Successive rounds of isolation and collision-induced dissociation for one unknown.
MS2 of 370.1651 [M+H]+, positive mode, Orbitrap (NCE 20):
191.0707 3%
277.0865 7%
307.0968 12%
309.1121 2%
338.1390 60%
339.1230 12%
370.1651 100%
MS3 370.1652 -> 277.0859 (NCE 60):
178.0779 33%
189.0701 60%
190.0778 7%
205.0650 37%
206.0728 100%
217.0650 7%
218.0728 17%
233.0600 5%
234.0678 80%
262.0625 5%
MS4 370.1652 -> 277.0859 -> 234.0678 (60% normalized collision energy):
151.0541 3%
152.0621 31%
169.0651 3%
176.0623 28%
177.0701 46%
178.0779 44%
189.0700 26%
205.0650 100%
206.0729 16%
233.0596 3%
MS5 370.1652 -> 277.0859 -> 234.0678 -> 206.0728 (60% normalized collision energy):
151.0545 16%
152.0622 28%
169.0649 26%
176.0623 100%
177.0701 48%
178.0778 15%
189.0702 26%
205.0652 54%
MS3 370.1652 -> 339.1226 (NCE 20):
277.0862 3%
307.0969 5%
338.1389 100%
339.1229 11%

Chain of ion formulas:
C21H24NO5+ -(C3H11NO2)-> C18H13O3+ -(C2H3O)-> C16H10O2+ -(CO)-> C15H10O+
C21H24NO5+ -(CH5N)-> C20H19O5+
1. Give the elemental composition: C21H23NO5
2. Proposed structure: COc1cc2c(cc1O)C1(OC)Cc3ccc4c(c3C1N(C)CC2)OCO4
3. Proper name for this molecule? Fumaritridine
4. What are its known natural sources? Fumaria rostellata
